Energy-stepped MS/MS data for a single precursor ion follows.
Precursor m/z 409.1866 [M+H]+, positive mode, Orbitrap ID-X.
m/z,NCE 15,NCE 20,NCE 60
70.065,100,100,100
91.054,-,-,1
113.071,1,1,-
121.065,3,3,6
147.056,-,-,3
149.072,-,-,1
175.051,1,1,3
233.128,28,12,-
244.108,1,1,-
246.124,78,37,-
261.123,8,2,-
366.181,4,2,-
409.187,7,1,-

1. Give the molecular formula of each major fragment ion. 246.124 C13H16N3O2+; 233.128 C13H17N2O2+; 70.065 C4H8N+
2. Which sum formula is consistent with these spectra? C22H24N4O4
3. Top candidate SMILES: c1ccc(OC)cc1CNC(=O)N1CCCC1c1nc(-c2ccc(OC)cc2)no1
4. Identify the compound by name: 2-[3-(4-METHOXYPHENYL)-1,2,4-OXADIAZOL-5-YL]-N-[(3-METHOXYPHENYL)METHYL]PYRROLIDINE-1-CARBOXAMIDE
